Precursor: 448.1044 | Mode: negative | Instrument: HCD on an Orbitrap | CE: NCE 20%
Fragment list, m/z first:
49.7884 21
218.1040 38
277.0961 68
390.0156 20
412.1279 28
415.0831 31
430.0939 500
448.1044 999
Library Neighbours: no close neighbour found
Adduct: [M-H]-
Neutral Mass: 449.1134
Candidate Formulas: C16H27Cl2F2N3O3S (-0.3 ppm), C13H23F3N5O5PS (+1.6 ppm), C19H21Cl2N7O2 (-3.8 ppm); 138 CHNOPSFCl formulas within 5 ppm
Formula: C19H21Cl2N7O2
Fragments: 430.0939 C19H18Cl2N7O-, 415.0831 C19H17Cl2N6O-
Neutral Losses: H2O (water) to 430.0939
Smiles: O=C(CCCCCn1cc(Nc2ncc(Cl)c(Nc3ccc(Cl)cc3)n2)cn1)NO
Name: JAK/HDAC-IN-1
